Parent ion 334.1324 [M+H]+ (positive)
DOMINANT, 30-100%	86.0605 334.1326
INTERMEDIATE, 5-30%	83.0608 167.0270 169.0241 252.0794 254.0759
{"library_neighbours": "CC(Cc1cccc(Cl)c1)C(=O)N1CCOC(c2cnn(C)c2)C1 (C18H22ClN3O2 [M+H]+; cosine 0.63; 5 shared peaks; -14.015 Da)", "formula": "C17H20ClN3O2", "fragments": "252.0794 C13H15ClNO2+; 167.0270 C9H8ClO+; 86.0605 C4H8NO+; 83.0608 C4H7N2+", "groups": "amide; benzene ring; imidazole; aryl chloride", "smiles": "Cc1nccn1CCCC(=O)NC1CCOc2c(Cl)cccc21", "name": "N-(8-chloro-3,4-dihydro-2H-1-benzopyran-4-yl)-4-(2-methyl-1H-imidazol-1-yl)butanamide", "instrument": "Bruker timsTOF Pro 2", "collision_energy": "20 eV", "ccs": "170.6"}
